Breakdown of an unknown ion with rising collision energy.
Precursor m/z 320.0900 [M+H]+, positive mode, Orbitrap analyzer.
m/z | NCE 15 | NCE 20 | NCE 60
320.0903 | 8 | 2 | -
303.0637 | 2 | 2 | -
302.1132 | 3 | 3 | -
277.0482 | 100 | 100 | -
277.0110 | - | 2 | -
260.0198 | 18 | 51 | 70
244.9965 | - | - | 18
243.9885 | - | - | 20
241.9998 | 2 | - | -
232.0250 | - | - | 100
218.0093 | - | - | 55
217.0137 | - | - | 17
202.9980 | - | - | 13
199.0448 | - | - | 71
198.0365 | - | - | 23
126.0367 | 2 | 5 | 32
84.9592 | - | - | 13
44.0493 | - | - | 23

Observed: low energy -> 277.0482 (C13H13N2OS2+) base peak; high energy -> 232.0250 (C12H10NS2+) base peak.
1. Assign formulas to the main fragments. 277.0482 C13H13N2OS2+; 260.0198 C13H10NOS2+; 244.9965 C12H7NOS2+; 243.9885 C12H6NOS2+; 232.0250 C12H10NS2+; 218.0093 C11H8NS2+; 217.0137 C12H9S2+; 202.9980 C11H7S2+
2. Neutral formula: C15H17N3OS2
3. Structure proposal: N1(C)CCc2c(sc3c2C(=O)NC(c2sccc2C)N3)C1
